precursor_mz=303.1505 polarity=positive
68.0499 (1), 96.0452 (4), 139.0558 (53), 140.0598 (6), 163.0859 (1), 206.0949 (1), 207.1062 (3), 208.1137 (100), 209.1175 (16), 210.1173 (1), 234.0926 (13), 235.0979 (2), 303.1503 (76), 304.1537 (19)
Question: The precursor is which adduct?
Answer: [M+H]+
Question: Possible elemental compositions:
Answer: C17H19FN2O2 (+0.6 ppm), C10H19FN8S (-1.7 ppm), C10H16F2N8O (+5.7 ppm), C9H18N8O4 (-6.2 ppm); 32 CHNOPSFCl formulas within 10 ppm
Question: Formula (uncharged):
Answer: C17H19FN2O2
Question: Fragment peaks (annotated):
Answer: 208.1137 C12H15FNO+, 139.0558 C8H8FO+
Question: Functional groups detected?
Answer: methoxy; tertiary amine; benzene ring; pyridine; pyrrolidine; aryl fluoride
Question: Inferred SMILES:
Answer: COc1cccc(CN2CCC(Oc3cccnc3)C2)c1F
Question: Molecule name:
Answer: 3-({1-[(2-fluoro-3-methoxyphenyl)methyl]pyrrolidin-3-yl}oxy)pyridine
Question: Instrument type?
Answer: Bruker timsTOF Pro 2
Question: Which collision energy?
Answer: 20 eV
Question: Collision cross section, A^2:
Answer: 159.7
